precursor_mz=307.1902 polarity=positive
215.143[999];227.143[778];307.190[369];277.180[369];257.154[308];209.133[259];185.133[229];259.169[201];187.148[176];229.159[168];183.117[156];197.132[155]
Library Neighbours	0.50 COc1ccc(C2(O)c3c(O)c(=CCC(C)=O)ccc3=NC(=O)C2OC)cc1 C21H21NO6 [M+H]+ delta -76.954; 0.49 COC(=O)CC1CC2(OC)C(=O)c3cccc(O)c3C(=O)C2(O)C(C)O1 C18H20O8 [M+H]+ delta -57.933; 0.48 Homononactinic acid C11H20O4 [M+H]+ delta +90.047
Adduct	[M+H]+
Formula	C18H26O4
Rdbe	6
Smiles	COC(=O)CCC1(C)C(C)=CC(=O)C23COCC2CCCC13
Instrument	Orbitrap ID-X
Collision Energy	20% (normalized)
